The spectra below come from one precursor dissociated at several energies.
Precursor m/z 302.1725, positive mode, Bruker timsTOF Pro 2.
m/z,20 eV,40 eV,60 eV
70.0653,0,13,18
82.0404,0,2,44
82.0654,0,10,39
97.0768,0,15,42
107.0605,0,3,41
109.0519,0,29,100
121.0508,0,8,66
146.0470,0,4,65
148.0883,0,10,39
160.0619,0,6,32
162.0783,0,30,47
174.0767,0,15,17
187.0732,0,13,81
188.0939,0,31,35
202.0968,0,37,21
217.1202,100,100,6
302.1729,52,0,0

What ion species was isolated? [M+H]+
Key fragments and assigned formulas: 217.1202 C10H13N6+; 188.0939 C9H10N5+; 187.0732 C8H7N6+; 174.0767 C8H8N5+; 162.0783 C7H8N5+; 160.0619 C7H6N5+; 148.0883 C8H10N3+; 146.0470 C6H4N5+
What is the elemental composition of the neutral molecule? C14H19N7O
Structure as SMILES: O=C(CN1CCN(c2cncc3ncnn23)CC1)NC1CC1
